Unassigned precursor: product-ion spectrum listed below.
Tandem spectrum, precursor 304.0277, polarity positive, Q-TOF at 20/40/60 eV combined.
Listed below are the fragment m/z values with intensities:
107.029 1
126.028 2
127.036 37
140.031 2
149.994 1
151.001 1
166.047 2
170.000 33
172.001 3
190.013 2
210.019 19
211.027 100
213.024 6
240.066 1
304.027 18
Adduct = [M+H]+
Formula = C12H11F2NO2S2
Smiles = CCS(=O)(=O)Cc1nc(-c2c(F)cccc2F)cs1
Name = 4-(2,6-difluorophenyl)-2-[(ethanesulfonyl)methyl]-1,3-thiazole
